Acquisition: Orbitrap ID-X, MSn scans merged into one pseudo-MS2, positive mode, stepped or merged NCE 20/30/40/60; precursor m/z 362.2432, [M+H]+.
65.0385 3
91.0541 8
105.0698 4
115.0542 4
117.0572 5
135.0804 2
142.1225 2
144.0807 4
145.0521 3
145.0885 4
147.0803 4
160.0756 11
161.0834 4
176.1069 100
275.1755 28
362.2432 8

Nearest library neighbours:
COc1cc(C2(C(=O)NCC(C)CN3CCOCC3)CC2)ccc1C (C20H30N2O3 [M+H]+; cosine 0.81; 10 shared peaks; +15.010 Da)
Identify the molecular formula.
C20H31N3O3
Neutral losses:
C4H9NO (morpholine) to 275.1755
rdbe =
7
In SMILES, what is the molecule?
COc1cccc2c1CCN(CC(=O)NCC(C)(C)N1CCOCC1)C2
